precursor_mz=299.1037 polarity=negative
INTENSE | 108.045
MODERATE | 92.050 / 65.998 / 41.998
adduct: [M-H]-
formula: C16H16N2O4
fragments: 108.045 C6H6NO-, 92.050 C6H6N-, 65.998 C3NO-
smiles: O=C(O)CCc1ccc(NC(=O)c2cc(C3CC3)on2)cc1
instrument: Orbitrap ID-X
collision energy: NCE 60%
